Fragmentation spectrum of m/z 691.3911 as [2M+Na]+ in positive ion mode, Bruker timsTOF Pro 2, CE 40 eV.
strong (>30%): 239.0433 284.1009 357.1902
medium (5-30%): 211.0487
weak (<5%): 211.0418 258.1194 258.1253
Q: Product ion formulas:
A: 357.1902 C17H26N4NaO3+; 284.1009 C13H15N3NaO3+; 239.0433 C11H8N2NaO3+
Q: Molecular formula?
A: C17H26N4O3
Q: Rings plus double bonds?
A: 7
Q: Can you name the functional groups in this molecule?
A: amide, imide, secondary amine, urea, benzene ring
Q: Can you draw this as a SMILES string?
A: O=C(CNC(C(=O)N(C)C)c1ccccc1)NC(=O)NCC(C)C
